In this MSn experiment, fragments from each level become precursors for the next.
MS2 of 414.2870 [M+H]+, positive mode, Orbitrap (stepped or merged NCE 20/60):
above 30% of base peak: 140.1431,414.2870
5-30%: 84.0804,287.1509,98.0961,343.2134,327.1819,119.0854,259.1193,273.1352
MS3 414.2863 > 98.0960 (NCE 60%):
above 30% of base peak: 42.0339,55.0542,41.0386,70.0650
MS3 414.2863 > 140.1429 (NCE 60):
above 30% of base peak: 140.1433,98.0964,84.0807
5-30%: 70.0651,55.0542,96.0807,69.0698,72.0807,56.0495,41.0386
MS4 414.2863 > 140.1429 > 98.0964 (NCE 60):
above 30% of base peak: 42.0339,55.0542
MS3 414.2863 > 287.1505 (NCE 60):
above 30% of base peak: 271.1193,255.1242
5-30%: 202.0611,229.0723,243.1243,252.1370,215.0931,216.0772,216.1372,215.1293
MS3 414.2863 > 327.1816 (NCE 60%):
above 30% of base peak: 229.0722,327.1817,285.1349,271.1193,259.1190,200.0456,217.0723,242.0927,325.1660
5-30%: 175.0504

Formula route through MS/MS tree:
C23H36N5O2+ -(C17H24N4O2)-> C6H12N+
C23H36N5O2+ -(C14H18N4O2)-> C9H18N+ -(C3H6)-> C6H12N+
C23H36N5O2+ -(C8H17N)-> C15H19N4O2+
C23H36N5O2+ -(C5H13N)-> C18H23N4O2+
1. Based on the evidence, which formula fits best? C23H35N5O2
2. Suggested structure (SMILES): COc1cc2nc(N3CCCC3)nc(NCCCCCN3CCCC3)c2cc1OC
